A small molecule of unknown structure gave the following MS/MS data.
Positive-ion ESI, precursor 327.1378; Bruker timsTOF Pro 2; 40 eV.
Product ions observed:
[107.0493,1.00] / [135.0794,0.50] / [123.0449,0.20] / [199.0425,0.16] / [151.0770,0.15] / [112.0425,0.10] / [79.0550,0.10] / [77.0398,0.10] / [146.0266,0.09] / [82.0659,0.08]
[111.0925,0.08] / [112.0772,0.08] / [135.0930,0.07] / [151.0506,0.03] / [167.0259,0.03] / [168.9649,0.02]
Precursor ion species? [M+H]+. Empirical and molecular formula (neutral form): C15H22N2O4S. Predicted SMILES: c1(S(=O)(=O)N2CCC(C(N)=O)CC2)ccc(C)cc1OCC.
